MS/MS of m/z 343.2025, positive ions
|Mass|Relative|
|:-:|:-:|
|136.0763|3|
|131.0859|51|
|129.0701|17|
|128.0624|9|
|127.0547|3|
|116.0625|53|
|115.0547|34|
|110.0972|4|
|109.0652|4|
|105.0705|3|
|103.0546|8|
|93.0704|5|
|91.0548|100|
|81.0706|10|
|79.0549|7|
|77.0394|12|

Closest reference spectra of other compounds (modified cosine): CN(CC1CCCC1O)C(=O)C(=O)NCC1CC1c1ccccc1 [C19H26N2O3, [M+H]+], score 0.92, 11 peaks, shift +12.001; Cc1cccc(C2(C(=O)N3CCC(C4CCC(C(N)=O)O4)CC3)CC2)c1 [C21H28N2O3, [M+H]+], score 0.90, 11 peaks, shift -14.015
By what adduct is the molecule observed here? [M+H]+
Neutral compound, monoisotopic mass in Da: 342.1943
Proposed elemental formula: C20H26N2O3
Rings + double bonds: 9
What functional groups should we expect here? ester; methoxy; urea; benzene ring; piperidine
Give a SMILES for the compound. COC(=O)C1CC12CCN(C(=O)NCc1ccc(C3CC3)cc1)CC2
Instrument: Bruker timsTOF Pro 2
Collision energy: 60 eV
CCS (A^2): 187.4
